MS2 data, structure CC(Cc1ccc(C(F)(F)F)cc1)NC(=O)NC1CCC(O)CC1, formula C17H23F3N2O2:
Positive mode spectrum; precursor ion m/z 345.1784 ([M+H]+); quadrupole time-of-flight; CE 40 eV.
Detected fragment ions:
m/z|I
79.0545|73
81.0702|279
87.0554|77
98.0969|77
141.0517|24
159.0422|1000
164.0874|102
167.0673|180
187.0735|88
